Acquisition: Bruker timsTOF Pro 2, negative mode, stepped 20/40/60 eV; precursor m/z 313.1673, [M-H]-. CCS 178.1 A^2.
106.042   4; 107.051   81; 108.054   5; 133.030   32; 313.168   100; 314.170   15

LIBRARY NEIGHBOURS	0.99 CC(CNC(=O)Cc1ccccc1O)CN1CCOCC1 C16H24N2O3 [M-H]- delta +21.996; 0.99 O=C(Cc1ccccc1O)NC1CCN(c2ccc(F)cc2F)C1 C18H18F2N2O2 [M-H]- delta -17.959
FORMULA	C17H22N4O2
GROUPS	amide; phenol; benzene ring; piperidine; pyrazole
SMILES	Cn1cc(N2CCCC(NC(=O)Cc3ccccc3O)C2)cn1
